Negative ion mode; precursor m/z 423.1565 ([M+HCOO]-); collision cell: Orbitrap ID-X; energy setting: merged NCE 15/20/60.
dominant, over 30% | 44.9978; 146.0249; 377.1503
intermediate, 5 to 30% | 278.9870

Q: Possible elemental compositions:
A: C22H22N2O4 (+0.9 ppm), C19H29ClF2OS (-3.4 ppm), C13H28ClFN2O7 (+3.7 ppm), C16H31N2O2PS2 (+4.9 ppm); 49 CHNOPSFCl formulas within 5 ppm
Q: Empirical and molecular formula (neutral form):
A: C22H22N2O4
Q: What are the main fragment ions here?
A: 377.1503 C22H21N2O4-, 146.0249 C8H4NO2-
Q: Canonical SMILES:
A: CC(C)(C(=O)NCc1cccc2c1CCOC2)N1C(=O)c2ccccc2C1=O
